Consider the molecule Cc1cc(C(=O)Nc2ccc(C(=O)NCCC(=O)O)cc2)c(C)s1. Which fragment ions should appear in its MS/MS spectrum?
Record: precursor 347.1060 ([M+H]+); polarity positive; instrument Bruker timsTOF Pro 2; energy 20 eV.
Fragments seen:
Mz 260.057 Int 0.063, Mz 258.059 Int 1.000 = C14H12NO2S+, Mz 139.022 Int 0.100 = C7H7OS+
Ion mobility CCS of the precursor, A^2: 192.9
